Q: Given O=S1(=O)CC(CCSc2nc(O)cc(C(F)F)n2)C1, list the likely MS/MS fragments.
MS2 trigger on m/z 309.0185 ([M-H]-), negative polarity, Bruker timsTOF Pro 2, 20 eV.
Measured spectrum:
- big peaks: 176.994,245.057,309.019
- small peaks: 211.068
